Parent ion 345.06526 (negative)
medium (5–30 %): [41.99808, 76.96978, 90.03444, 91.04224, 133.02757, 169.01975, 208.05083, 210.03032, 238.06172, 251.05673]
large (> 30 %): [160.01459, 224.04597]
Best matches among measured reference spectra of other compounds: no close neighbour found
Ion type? [M-H]-
Formula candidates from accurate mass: C12H12F2N4O6 (+0.1 ppm), C18H10F4N2O (-1.1 ppm), C11H19FO9S (-2.4 ppm), C15H14N4O4S (-3.0 ppm); 52 CHNOPSFCl formulas within 5 ppm
Molecular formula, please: C15H14N4O4S
Structure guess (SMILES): Cc1noc2ncc(NC(=O)c3cccc(NS(C)(=O)=O)c3)cc12
Which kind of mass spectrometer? Orbitrap ID-X
CE: NCE 60%
